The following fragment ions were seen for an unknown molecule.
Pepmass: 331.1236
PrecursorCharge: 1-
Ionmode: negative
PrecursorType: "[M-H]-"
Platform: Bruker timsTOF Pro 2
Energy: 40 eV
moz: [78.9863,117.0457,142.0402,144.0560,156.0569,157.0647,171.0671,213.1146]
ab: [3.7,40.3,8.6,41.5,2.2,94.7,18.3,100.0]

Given [M-H]-, one obtains M = 331.1236 + 1.0073 = 332.1309 Da.
63 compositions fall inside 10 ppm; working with C16H20N4O2S (+0.5 ppm; RDBE 9).
Product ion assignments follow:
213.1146 C12H13N4-, loss of C4H6O2S
171.0671 C9H7N4-, loss of C7H12O2S
144.0560 C8H6N3-, loss of C8H13NO2S
142.0402 C8H4N3-, loss of C8H15NO2S
78.9863 CH3O2S-, loss of C15H16N4
Each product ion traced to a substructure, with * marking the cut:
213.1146 *N(CC=C)Cc1nc(N)c2ccccc2n1
171.0671 *N(*)Cc1nc(N)c2ccccc2n1
144.0560 *c1nc(N)c2ccccc2n1
142.0402 *c1nc(N)c2ccccc2n1
In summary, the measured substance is C=CCN(Cc1nc(N)c2ccccc2n1)C1CCS(=O)(=O)C1, of composition C16H20N4O2S.
